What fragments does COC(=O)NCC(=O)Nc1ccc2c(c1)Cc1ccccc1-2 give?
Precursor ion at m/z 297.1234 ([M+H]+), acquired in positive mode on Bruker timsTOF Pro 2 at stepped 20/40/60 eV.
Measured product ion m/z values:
m/z 88.0401 (100) <C3H6NO2+>, m/z 182.0971 (88) <C13H12N+>, m/z 165.0703 (42) <C13H9+>, m/z 116.0347 (22) <C4H6NO3+>, m/z 181.0880 (17), m/z 192.0815 (13) <C14H10N+>, m/z 180.0808 (10) <C13H10N+>
